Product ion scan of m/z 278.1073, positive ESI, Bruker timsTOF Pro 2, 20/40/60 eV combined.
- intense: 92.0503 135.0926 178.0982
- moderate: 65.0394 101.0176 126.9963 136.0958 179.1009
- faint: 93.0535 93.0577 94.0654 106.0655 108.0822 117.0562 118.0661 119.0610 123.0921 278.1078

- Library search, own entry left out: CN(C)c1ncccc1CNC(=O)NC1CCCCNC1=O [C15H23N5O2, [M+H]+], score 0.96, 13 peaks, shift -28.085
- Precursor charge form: [M+H]+
- MolecularFormula: C12H15N5OS
- Product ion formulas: 178.0982 C9H12N3O+; 135.0926 C8H11N2+; 126.9963 C4H3N2OS+; 123.0921 C7H11N2+; 101.0176 C3H5N2S+; 94.0654 C6H8N+; 92.0503 C6H6N+
- Name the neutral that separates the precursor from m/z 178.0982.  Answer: C3H4N2S
- What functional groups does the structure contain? urea, pyridine, thiazole
- Structural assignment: CN(C)c1ncccc1CNC(=O)Nc1nccs1
